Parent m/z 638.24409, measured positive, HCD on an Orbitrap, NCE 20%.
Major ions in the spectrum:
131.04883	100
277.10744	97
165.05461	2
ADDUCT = [M+NH4]+
FORMULA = C30H36O14
SMILES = CC1=CC(=O)C2(OC3OC(C)C(O)C(OC(=O)C=Cc4ccccc4)C3O)C=COC(OC3OC(CO)C(O)C(O)C3O)C12
